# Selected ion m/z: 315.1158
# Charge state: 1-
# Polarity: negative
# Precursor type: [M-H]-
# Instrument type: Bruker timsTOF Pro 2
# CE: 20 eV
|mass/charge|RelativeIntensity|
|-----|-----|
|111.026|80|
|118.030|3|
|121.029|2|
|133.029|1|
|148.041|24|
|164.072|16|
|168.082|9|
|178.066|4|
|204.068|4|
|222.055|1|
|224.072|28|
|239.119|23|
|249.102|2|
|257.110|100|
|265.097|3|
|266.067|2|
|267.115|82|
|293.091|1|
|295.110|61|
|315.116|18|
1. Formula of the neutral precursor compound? C17H17FN2O3
2. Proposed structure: CCNC(=O)c1cccc(NC(=O)COc2ccccc2F)c1
